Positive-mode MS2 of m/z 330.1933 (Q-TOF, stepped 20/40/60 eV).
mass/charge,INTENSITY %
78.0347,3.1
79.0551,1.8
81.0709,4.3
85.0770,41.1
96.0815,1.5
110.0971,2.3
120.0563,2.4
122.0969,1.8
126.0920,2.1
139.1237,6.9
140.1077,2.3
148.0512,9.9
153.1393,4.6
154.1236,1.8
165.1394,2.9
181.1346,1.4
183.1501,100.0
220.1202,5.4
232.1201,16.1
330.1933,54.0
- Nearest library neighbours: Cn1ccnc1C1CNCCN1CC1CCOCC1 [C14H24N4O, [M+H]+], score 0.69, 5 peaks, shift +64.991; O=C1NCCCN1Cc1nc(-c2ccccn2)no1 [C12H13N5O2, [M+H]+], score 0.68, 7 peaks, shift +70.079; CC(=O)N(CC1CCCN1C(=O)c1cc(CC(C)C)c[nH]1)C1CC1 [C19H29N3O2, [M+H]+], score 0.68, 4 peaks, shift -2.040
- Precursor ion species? [M+H]+
- Exact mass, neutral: 329.1852
- What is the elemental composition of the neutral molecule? C17H23N5O2
- Annotate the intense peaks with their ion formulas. 232.1201 C11H14N5O+; 183.1501 C10H19N2O+; 85.0770 C4H9N2+
- Can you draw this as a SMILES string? n1c(-c2ccccn2)noc1CN1CCNCCC12CCOCC2
- Which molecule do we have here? 7-{[3-(pyridin-2-yl)-1,2,4-oxadiazol-5-yl]methyl}-3-oxa-7,10-diazaspiro[5.6]dodecane
